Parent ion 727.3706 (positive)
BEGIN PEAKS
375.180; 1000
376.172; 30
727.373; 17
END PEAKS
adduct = [2M+Na]+
formula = C20H24N4O2
precursor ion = C40H48N8NaO4+
fragments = 375.180 C20H24N4NaO2+
instrument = Bruker timsTOF Pro 2
collision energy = 20 eV
ccs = 272.6
